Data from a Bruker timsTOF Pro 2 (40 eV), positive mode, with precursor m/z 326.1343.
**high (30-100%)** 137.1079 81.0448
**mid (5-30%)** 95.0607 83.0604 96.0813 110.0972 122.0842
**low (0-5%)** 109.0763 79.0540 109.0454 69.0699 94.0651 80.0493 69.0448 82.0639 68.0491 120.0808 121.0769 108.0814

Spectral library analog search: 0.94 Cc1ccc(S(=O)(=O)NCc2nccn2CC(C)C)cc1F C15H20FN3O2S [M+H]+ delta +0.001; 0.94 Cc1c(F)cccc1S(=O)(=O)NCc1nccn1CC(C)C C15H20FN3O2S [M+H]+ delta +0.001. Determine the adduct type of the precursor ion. [M+H]+. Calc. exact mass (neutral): 325.1260. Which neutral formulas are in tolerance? C15H17F6N (+1.6 ppm), C15H20FN3O2S (+3.1 ppm), C12H24FN3O2S2 (-7.3 ppm), C12H21F6NS (-8.8 ppm); 47 CHNOPSFCl formulas within 10 ppm. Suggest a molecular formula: C15H20FN3O2S. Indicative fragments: 109.0454 = fluorobenzyl. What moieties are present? sulfonamide, benzene ring, imidazole, aryl fluoride. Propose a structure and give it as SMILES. Cc1cc(F)cc(S(=O)(=O)NCc2nccn2CC(C)C)c1.
